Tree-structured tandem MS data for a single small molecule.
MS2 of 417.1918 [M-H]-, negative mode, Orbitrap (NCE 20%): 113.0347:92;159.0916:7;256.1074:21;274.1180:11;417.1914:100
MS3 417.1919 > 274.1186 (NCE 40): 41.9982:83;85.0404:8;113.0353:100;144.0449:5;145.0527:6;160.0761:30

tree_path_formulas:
C24H25N4O3- -(C10H9N)-> C14H16N3O3-
formula: C24H26N4O3
smiles: COc1ccc2c(c1)cc(C(=O)NC(C)C(=O)NCCc1c[nH]c3ccccc13)n2C
